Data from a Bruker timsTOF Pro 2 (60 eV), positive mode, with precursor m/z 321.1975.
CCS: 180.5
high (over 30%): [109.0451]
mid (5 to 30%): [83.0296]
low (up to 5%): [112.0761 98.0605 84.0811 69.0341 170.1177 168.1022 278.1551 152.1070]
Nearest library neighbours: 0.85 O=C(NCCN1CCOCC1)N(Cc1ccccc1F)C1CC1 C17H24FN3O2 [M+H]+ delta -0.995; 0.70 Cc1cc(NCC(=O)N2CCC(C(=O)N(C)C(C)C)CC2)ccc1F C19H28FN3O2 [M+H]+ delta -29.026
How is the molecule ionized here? [M+H]+
Formulas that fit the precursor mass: C18H25FN2O2 (+0.7 ppm), C19H29O2P (-0.9 ppm), C13H25F5N2O (+4.7 ppm), C17H30ClFO2 (-5.0 ppm); 18 CHNOPSFCl formulas within 10 ppm
Formula: C18H25FN2O2
Determine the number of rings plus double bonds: 7
Structure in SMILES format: C(=O)(C1CCNC1C)N1CCC(OCc2ccc(F)cc2)CC1
